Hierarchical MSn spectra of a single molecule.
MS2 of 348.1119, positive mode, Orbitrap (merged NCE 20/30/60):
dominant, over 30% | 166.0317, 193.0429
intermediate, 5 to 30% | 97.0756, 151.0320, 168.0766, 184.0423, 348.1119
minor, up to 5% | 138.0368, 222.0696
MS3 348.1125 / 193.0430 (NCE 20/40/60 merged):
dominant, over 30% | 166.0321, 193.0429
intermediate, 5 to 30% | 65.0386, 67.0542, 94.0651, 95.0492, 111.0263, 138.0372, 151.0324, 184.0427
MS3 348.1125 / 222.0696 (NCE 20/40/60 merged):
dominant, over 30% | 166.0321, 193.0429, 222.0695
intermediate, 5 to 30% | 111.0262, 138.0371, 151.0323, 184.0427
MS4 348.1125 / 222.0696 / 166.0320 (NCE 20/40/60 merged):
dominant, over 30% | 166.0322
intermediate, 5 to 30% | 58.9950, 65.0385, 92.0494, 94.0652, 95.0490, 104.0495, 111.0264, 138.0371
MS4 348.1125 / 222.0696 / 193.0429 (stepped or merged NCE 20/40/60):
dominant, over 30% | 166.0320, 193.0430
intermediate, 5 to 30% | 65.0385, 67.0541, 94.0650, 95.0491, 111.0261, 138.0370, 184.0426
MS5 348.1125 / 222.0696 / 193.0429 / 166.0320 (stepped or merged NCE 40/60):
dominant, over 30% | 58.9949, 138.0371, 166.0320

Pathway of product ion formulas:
C15H18N5O3S+, minus C6H9N3O2 gives C9H9N2OS+
C15H18N5O3S+, minus C5H6N2O2 gives C10H12N3OS+, minus C2H4N2 gives C8H8NOS+
C15H18N5O3S+, minus C5H6N2O2 gives C10H12N3OS+, minus CH3N gives C9H9N2OS+, minus CHN gives C8H8NOS+
{"adduct": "[M+H]+", "formula": "C15H17N5O3S", "smiles": "Cc1sc2nc(CN3CCN4C(=O)NC(=O)C4C3)[nH]c(=O)c2c1C"}
